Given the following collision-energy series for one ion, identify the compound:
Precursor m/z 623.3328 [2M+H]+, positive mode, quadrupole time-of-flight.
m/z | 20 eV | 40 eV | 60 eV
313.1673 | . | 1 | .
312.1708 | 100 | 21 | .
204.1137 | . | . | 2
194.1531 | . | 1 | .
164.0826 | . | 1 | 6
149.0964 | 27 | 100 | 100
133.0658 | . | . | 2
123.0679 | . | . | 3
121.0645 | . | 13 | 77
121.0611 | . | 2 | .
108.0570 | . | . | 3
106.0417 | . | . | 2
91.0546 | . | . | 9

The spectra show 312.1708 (C18H22N3O2+) as the strongest signal at low energy, with 149.0964 (C10H13O+) taking its place at high energy.
FRAGMENTS: 312.1708 C18H22N3O2+; 149.0964 C10H13O+; 121.0645 C8H9O+
FORMULA: C18H21N3O2
SMILES: CCN(C(=O)c1cc(C#N)c[nH]1)C(C)Cc1ccc(OC)cc1
